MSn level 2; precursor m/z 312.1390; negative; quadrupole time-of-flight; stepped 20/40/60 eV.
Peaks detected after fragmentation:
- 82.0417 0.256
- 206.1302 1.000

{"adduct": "[M-H]-", "neutral_mass": "313.1460", "formula": "C14H23N3O3S", "fragments": "206.1302 C11H16N3O-, 82.0417 C3H4N3-", "smiles": "n1(CCS(C)(=O)=O)ccc(NC(=O)C2CCCCCC2)n1"}
